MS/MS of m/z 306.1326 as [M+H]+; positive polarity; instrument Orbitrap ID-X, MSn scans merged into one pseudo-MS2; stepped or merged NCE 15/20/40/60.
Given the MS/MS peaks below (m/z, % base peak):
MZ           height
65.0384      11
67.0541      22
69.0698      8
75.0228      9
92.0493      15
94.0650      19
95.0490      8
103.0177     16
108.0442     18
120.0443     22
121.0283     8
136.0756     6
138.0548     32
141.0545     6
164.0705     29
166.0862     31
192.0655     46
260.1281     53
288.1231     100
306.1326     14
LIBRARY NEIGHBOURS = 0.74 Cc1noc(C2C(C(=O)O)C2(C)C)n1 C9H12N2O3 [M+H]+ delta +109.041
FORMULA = C16H19NO5
FRAGMENTS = 288.1231 C16H18NO4+, 260.1281 C15H18NO3+, 192.0655 C10H10NO3+, 166.0862 C9H12NO2+, 164.0705 C9H10NO2+, 138.0548 C7H8NO2+, 120.0443 C7H6NO+, 67.0541 C5H7+
NEUTRAL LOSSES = H2O (water) to 288.1231; CH2O2 (formic acid (or H2O + CO)) to 260.1281
RDBE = 8
SMILES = CCOC(=O)c1ccc(NC(=O)C2CCC(C(=O)O)C2)cc1
